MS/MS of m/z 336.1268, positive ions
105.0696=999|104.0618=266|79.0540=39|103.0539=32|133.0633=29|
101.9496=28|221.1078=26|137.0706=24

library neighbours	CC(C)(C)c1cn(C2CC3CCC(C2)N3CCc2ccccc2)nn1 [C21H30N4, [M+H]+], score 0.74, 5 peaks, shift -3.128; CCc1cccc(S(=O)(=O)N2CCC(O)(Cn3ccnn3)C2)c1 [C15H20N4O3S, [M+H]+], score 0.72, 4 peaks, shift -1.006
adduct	[M+H]+
formula	C18H17N5S
smiles	Cc1ccccc1CNc1ccc(-c2nn3c(C)nnc3s2)cc1
instrument	Orbitrap ID-X
collision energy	NCE 60%
